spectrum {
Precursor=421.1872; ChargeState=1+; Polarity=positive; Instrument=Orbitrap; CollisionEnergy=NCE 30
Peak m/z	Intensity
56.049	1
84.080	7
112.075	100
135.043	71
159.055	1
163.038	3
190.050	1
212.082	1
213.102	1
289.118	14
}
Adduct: [M+H]+
Formula: C23H24N4O4
Smiles: o1nc(-c2ccccc2C)nc1N1CCC(C(=O)NCc2ccc3c(c2)OCO3)CC1
Name: N-[(2H-1,3-BENZODIOXOL-5-YL)METHYL]-1-[3-(2-METHYLPHENYL)-1,2,4-OXADIAZOL-5-YL]PIPERIDINE-4-CARBOXAMIDE
